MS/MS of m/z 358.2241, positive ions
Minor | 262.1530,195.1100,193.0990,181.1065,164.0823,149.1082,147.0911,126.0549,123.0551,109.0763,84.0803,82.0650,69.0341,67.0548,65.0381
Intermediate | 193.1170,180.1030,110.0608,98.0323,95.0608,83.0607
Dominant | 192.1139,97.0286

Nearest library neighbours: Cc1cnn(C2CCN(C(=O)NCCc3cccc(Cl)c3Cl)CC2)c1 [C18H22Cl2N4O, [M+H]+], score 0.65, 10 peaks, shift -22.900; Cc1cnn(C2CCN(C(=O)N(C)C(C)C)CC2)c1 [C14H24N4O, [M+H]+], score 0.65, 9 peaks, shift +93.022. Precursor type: [M+H]+. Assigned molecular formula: C19H27N5O2. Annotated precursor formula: C19H28N5O2+. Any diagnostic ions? 84.0803 = tetrahydropyridinium (piperidine type). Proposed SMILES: Cc1ccn(C2CCN(C(=O)C3CCOC3c3cnn(C)c3C)CC2)n1. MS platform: Bruker timsTOF Pro 2. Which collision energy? 40 eV. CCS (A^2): 177.4.
